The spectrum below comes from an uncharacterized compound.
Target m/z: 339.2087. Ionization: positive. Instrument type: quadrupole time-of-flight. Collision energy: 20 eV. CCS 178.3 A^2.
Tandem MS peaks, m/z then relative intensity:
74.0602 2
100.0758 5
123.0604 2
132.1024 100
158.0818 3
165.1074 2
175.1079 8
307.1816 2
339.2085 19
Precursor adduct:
[M+H]+
Which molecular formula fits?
C18H27FN2O3
Compound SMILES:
COCC1CN(C(=O)NC(c2cccc(F)c2)C(C)(C)C)CCO1
What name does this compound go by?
N-[1-(3-fluorophenyl)-2,2-dimethylpropyl]-2-(methoxymethyl)morpholine-4-carboxamide
